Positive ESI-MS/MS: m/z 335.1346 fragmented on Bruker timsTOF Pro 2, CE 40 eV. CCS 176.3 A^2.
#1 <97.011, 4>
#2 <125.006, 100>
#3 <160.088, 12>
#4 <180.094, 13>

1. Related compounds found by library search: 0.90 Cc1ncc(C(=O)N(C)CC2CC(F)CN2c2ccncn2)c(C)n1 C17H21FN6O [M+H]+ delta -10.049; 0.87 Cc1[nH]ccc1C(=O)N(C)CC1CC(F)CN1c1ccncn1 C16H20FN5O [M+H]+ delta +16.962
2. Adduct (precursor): [M+H]+
3. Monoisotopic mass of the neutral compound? 334.1264
4. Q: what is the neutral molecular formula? C16H19FN4OS
5. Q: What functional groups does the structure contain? amide, pyrrolidine, thiophene
6. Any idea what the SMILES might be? C1(CN(C)C(=O)c2cscc2C)CC(F)CN1c1cccnn1
7. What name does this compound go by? N-{[(2S,4S)-4-fluoro-1-(pyridazin-3-yl)pyrrolidin-2-yl]methyl}-N,4-dimethylthiophene-3-carboxamide
